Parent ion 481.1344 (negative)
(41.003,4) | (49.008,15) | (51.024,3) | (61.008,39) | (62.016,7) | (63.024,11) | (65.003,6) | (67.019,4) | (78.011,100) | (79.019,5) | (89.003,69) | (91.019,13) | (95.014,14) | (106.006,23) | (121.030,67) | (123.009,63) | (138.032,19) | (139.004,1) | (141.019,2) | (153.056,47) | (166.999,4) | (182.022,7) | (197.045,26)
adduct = [M-H]-
neutral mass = 482.1424
formula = C22H26O12
fragments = 197.045 C9H9O5-; 153.056 C8H9O3-; 123.009 C6H3O3-; 121.030 C7H5O2-; 106.006 C6H2O2-; 89.003 C6HO-; 78.011 C5H2O-; 61.008 C5H-
class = Tannins / Hydrolyzable tannins
smiles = COc1cc(C(=O)OCc2ccc(OC3OC(CO)C(O)C(O)C3O)c(O)c2)cc(OC)c1O
instrument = Orbitrap ID-X, MSn scans merged into one pseudo-MS2
collision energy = stepped or merged NCE 20/30/40/60
